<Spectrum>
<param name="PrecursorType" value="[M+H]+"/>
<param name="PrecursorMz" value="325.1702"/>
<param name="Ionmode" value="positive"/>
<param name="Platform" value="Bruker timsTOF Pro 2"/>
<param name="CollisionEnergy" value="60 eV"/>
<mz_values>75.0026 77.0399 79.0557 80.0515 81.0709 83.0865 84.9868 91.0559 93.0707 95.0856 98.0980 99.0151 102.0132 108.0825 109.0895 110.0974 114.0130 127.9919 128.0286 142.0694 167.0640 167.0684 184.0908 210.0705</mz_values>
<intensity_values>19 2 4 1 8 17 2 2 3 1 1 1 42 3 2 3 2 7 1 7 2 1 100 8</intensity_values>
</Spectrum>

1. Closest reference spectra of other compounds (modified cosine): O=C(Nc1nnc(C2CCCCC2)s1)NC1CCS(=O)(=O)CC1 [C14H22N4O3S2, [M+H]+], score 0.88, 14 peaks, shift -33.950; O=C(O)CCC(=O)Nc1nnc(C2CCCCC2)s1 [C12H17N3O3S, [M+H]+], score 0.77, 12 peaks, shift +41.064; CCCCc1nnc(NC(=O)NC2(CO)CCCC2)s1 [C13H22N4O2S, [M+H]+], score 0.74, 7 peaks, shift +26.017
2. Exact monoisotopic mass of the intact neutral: 324.1620
3. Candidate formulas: C13H18F2N8 (+2.1 ppm), C14H29ClN2O2S (-2.8 ppm), C15H24N4O2S (+2.9 ppm), C14H26ClFN2O3 (+4.1 ppm), C22H25Cl (-4.8 ppm); 32 CHNOPSFCl formulas within 10 ppm
4. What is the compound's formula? C15H24N4O2S
5. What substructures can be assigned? alcohol, urea
6. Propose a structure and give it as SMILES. C(=O)(Nc1nnc(C2CCCCC2)s1)NC1CCC(O)CC1
7. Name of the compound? 3-(5-cyclohexyl-1,3,4-thiadiazol-2-yl)-1-(4-hydroxycyclohexyl)urea
